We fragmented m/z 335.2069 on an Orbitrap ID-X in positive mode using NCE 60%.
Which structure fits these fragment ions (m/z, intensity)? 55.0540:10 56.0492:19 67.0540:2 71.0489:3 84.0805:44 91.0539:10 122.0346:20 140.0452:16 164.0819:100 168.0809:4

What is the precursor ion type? [M+H]+. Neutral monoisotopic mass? 334.2005. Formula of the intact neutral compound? C17H26N4O3. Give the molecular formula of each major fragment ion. 164.0819 C8H10N3O+, 122.0346 C5H4N3O+, 91.0539 C7H7+, 84.0805 C5H10N+, 71.0489 C4H7O+, 56.0492 C3H6N+, 55.0540 C4H7+. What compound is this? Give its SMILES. O=C(Nc1cc2n(n1)CCCC2)N1CCC(OC2CCOC2)CC1.
